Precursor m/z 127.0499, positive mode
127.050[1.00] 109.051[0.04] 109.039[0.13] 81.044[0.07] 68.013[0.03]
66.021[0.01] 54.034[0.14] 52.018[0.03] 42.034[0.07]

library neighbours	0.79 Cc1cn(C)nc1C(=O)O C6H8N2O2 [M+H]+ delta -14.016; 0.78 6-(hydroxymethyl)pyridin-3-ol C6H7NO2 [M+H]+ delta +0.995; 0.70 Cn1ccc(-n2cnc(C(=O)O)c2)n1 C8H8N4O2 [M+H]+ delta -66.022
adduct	[M+H]+
candidate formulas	C5H6N2O2 (-2.4 ppm)
formula	C5H6N2O2
precursor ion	C5H7N2O2+
fragments	109.039 C5H5N2O+, 81.044 C4H5N2+
smiles	Cn1cnc(C(=O)O)c1
name	1-Methyl-1H-imidazole-4-carboxylic acid
instrument	Orbitrap ID-X
collision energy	stepped or merged NCE 15/20/60
